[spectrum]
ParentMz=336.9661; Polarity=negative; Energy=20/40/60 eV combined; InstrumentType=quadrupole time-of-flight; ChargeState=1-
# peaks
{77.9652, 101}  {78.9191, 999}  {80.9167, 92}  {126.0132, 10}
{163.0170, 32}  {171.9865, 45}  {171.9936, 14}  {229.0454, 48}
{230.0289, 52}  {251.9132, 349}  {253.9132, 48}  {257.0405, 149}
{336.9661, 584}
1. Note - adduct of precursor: [M-H]-
2. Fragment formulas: 257.0405 C10H10FN2O3S-, 251.9132 C6H4BrFNO2S-, 230.0289 C9H9FNO3S-, 78.9191 Br-, 77.9652 NO2S-
3. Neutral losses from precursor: BrH (hydrogen bromide) to 257.0405
4. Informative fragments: 78.9191 = bromide
5. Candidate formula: C10H12BrFN2O3S
6. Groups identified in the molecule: amide, sulfonamide, benzene ring, aryl fluoride, aryl bromide
7. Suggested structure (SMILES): CC(C)(NS(=O)(=O)c1ccc(F)cc1Br)C(N)=O
